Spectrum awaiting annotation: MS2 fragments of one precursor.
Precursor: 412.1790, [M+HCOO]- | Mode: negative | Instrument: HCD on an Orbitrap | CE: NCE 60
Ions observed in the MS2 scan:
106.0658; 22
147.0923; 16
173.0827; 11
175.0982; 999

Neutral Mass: 367.1808
Precursor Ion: C21H23FN5O3-
Fragments: 175.0982 C9H11N4-
Formula: C20H22FN5O
Rdbe: 12
Groups: urea, benzene ring, pyridine, aryl fluoride
Smiles: CC(C)c1nnc2ccc(NC(=O)NC3CC(c4cccc(F)c4)C3)cn12
